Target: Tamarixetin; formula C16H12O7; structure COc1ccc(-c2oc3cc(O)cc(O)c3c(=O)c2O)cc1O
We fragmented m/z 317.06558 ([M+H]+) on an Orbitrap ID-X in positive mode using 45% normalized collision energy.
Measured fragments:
peak_list <- data.frame(mz = c(153.01769, 229.04932, 257.04404, 274.04697, 285.03928, 302.04181, 317.06525),
  intensity = c(44, 15, 15, 32, 17, 100, 63))
